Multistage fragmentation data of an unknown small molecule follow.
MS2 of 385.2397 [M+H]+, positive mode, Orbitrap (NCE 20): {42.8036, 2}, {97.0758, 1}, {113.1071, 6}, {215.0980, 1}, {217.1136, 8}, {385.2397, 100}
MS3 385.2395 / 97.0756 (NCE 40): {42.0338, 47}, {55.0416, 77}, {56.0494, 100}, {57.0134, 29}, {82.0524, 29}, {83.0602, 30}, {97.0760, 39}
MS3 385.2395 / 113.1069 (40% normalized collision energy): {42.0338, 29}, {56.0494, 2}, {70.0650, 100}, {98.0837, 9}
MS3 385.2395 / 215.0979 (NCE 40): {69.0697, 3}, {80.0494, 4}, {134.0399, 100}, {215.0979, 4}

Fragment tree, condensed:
C22H30FN4O+, minus C17H21FN2O gives C5H9N2+
C22H30FN4O+, minus C16H17FN2O gives C6H13N2+
C22H30FN4O+, minus C9H18N2O gives C13H12FN2+
Formula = C22H29FN4O
Smiles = CN1CCN(CC#CCOC2CCN(Cc3ccc(C#N)cc3F)CC2)CC1
